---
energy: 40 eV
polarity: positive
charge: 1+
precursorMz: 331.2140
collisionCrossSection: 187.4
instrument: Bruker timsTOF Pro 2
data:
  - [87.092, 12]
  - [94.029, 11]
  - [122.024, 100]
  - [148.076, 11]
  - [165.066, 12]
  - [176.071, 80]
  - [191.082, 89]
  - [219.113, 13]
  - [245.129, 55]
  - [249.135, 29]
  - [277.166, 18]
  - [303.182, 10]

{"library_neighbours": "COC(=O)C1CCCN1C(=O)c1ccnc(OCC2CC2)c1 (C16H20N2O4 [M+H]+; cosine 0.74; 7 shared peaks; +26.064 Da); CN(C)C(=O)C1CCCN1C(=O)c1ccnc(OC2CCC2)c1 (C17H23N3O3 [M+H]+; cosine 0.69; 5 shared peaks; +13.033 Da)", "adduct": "[M+H]+", "candidate_formulas": "C16H31N2O3P (-1.5 ppm), C18H26N4O2 (+3.5 ppm), C18H34OS2 (+4.9 ppm), C15H30ClF3N2 (+5.3 ppm); 19 CHNOPSFCl formulas within 10 ppm", "formula": "C18H26N4O2", "groups": "amide; secondary amine; tertiary amine; pyridine; piperazine; pyrrolidine", "smiles": "O=C(c1ccnc(OC2CCC2)c1)N1CCC(N2CCNCC2)C1"}
